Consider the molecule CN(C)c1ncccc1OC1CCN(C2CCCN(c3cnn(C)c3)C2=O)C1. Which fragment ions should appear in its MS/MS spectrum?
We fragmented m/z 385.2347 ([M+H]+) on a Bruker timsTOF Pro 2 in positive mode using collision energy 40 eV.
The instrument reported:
(110.0717 3),(122.0970 18),(124.0636 2),(139.0873 16),(148.0877 4),(150.1033 100),(152.1191 5),(178.0983 7),(207.1245 4),(219.1613 3),(247.1561 47)
Collision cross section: 186.4
